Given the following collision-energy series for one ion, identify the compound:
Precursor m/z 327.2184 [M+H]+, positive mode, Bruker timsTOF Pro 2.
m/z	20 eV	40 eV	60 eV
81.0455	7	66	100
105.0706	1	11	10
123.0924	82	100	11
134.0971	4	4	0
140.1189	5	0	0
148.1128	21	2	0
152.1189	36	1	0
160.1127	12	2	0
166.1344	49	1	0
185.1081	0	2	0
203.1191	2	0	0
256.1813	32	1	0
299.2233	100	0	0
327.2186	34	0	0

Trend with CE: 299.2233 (C18H27N4+) dominant early, 81.0455 (C4H5N2+) dominant late.
FORMULA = C19H26N4O
SMILES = CC(C)n1ccc(CN2CCCNC(=O)C2Cc2ccccc2)n1
